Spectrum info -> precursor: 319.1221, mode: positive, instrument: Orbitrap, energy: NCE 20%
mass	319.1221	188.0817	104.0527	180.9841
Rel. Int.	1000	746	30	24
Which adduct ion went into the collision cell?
[M+H]+
Which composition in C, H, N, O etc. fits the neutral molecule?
C15H18N4O2S
Substructure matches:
amide, nitrile, thioether, pyridine, morpholine
Deduced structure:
N#Cc1cccc(N2CCOC(C(=O)N3CCSCC3)C2)n1
